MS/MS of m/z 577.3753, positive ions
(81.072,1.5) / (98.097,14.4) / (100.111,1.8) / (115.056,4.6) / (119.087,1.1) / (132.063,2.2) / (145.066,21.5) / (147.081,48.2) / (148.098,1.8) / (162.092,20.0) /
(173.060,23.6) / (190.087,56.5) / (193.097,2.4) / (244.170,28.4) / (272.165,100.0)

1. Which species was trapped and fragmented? [2M+H]+
2. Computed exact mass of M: 288.1838
3. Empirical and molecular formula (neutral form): C17H24N2O2
4. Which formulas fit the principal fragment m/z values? 272.165 C17H22NO2+; 244.170 C16H22NO+; 190.087 C11H12NO2+; 173.060 C11H9O2+; 162.092 C10H12NO+; 147.081 C10H11O+; 145.066 C10H9O+; 98.097 C6H12N+
5. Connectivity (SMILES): COc1cccc2c1CCC2(N)C(=O)NC1CCCCC1
6. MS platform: Bruker timsTOF Pro 2
7. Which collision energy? 60 eV
8. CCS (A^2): 246.3
